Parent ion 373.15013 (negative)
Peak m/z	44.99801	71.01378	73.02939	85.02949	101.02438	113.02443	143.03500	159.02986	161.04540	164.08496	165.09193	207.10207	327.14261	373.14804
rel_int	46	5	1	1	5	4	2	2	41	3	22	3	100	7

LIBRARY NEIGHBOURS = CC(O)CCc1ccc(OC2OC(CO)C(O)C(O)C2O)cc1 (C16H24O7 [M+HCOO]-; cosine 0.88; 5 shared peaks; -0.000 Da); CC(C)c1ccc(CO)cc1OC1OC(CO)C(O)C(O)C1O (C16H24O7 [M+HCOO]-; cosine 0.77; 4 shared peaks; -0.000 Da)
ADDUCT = [M+HCOO]-
NEUTRAL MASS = 328.1522
FORMULA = C16H24O7
FRAGMENTS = 165.09193 C10H13O2-, 161.04540 C6H9O5-, 113.02443 C5H5O3-, 101.02438 C4H5O3-, 71.01378 C3H3O2-, 44.99801 CHO2-
RDBE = 5
CLASS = Carbohydrates and carbohydrate conjugates
NP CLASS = Terpenoids / Monoterpenoids / Menthane monoterpenoids
NAME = Zataroside B
SMILES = Cc1cc(O)c(C(C)C)cc1OC1OC(CO)C(O)C(O)C1O
INSTRUMENT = Orbitrap ID-X
COLLISION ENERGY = NCE 15
